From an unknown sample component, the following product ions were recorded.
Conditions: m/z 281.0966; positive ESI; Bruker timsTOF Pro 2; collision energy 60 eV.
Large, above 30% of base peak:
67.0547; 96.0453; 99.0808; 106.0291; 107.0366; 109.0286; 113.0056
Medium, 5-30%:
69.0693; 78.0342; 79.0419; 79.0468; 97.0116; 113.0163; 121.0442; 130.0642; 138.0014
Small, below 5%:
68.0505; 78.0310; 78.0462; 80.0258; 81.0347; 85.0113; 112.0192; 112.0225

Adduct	[M+H]+
Neutral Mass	280.0882
Fragments	138.0014 C6H4NOS+; 113.0163 C4H5N2S+; 113.0056 C5H5OS+; 99.0808 C6H11O+; 97.0116 C5H5S+; 80.0258 C5H4O+; 69.0693 C5H9+; 67.0547 C5H7+
Formula	C13H16N2O3S
Smiles	COC1CCCC1Sc1nnc(-c2ccoc2C)o1
